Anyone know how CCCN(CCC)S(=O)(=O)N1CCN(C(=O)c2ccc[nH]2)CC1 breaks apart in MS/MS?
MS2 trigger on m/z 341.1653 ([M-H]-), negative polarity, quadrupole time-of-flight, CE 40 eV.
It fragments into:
+++, 30-100%: m/z 248.1445 [C10H22N3O2S-] 179.0861 [C6H15N2O2S-] 137.0393 [C3H9N2O2S-] 135.0563 [C7H7N2O-] 133.0405 [C7H5N2O-]
++, 5-30%: m/z 176.0834 [C9H10N3O-] 160.0878 [C9H10N3-] 147.0561 [C8H7N2O-] 147.0231 [C4H7N2O2S-] 91.9812 [CH2NO2S-] 78.9738 [HNO2S-] 64.9711 [HO2S-]
